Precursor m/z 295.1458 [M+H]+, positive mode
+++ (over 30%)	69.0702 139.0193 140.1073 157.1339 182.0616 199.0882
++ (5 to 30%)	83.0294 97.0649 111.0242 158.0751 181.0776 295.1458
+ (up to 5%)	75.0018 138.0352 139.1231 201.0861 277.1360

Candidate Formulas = C8H19FN8OS (-0.5 ppm), C15H19FN2O3 (+1.9 ppm), C13H21F3N2S (+2.6 ppm), C13H19ClN6 (+8.7 ppm), C12H23FN2O3S (-9.6 ppm); 25 CHNOPSFCl formulas within 10 ppm
Formula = C15H19FN2O3
Groups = amide, phenol, benzene ring, aryl fluoride
Smiles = c1(O)ccc(F)cc1C(=O)NCCNC(=O)C1CCCC1
Instrument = Bruker timsTOF Pro 2
Collision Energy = stepped 20/40/60 eV
Ccs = 171.7
